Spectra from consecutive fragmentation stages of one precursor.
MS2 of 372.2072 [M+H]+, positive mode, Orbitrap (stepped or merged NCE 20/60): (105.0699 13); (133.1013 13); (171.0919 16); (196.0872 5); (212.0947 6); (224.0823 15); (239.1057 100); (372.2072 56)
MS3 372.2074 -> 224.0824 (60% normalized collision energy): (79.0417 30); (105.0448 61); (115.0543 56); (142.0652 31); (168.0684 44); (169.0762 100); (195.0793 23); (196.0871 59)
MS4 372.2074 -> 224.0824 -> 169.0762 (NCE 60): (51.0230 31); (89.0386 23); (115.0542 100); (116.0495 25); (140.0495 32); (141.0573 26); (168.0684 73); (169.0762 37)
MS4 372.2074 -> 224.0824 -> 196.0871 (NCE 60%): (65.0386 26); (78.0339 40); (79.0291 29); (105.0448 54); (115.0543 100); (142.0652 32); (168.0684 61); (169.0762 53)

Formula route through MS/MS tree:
C24H26N3O+ -(C11H16)-> C13H10N3O+ -(C2HNO)-> C11H9N2+
C24H26N3O+ -(C11H16)-> C13H10N3O+ -(CO)-> C12H10N3+
Question: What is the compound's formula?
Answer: C24H25N3O
Question: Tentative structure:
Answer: COc1ccc(-n2cnc3cc(NCc4ccc(C(C)C)cc4)ccc32)cc1
